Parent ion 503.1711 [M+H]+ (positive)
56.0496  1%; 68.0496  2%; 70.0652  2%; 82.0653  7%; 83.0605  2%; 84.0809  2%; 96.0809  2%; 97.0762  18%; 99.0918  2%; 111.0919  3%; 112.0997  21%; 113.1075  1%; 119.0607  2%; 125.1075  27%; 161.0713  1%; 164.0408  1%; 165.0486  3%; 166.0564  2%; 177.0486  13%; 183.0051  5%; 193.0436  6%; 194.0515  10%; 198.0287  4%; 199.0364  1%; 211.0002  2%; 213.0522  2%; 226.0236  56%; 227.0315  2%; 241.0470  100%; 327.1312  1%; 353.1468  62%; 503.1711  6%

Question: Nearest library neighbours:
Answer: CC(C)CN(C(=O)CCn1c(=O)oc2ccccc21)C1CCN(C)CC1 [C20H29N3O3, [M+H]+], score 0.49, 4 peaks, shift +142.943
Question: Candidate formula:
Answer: C23H30N6OS3
Question: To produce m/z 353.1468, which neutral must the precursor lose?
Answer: C7H6N2S
Question: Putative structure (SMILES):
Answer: CSc1cc(C)nc(SC)c1NC(=O)CN1CCN(CCSc2nc3ccccc3[nH]2)CC1
Question: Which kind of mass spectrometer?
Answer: Orbitrap ID-X
Question: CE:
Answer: merged NCE 20/30/60
